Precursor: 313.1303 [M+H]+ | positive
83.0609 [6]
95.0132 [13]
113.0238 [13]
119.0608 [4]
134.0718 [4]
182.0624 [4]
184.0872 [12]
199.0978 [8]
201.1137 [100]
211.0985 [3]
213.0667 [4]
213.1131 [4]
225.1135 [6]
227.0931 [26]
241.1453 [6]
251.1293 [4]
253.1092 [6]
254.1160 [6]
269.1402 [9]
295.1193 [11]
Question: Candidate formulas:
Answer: C16H16N4O3 (+2.5 ppm), C11H16F4N4O2 (+6.7 ppm), C15H20O7 (+6.8 ppm), C13H22F2O4S (+7.5 ppm), C14H26Cl2O3 (-9.2 ppm); 41 CHNOPSFCl formulas within 10 ppm
Question: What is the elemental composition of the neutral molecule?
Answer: C16H16N4O3
Question: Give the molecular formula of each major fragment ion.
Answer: 227.0931 C12H11N4O+, 201.1137 C11H13N4+, 113.0238 C5H5O3+
Question: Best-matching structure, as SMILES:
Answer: O=C(O)C1(C(=O)Nc2cccc(-c3nc(C4CC4)n[nH]3)c2)CC1
Question: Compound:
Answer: 1-{[3-(3-cyclopropyl-1H-1,2,4-triazol-5-yl)phenyl]carbamoyl}cyclopropane-1-carboxylic acid
Question: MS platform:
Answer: Bruker timsTOF Pro 2
Question: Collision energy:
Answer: 40 eV
Question: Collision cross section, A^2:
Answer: 181.5
